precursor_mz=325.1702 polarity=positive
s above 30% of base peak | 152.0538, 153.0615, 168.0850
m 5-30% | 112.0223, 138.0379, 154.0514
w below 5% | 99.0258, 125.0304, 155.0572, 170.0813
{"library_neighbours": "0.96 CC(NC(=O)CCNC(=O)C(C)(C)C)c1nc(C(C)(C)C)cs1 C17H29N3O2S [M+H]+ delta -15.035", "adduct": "[M+H]+", "candidate_formulas": "C12H22F6N2O (-2.2 ppm), C15H24N4O2S (+2.9 ppm), C22H25Cl (-4.8 ppm); 32 CHNOPSFCl formulas within 10 ppm", "formula": "C15H24N4O2S", "fragments": "168.0850 C9H14NS+; 153.0615 C8H11NS+; 152.0538 C8H10NS+; 138.0379 C7H8NS+; 112.0223 C5H6NS+", "rdbe": "6", "name": "2-({[1-(4-tert-butyl-1,3-thiazol-2-yl)ethyl]carbamoyl}amino)-N-cyclopropylacetamide", "smiles": "CC(NC(=O)NCC(=O)NC1CC1)c1nc(C(C)(C)C)cs1", "instrument": "Bruker timsTOF Pro 2", "collision_energy": "60 eV", "ccs": "179.8"}
